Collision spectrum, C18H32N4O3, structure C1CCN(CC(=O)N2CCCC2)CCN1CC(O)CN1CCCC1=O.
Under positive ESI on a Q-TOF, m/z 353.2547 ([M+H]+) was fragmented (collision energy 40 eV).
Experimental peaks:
- Tall, > 30 %: 140.0712 142.0867 169.1340
- Medium, 5–30 %: 84.0816 98.0606 115.1235 185.1293 254.1873
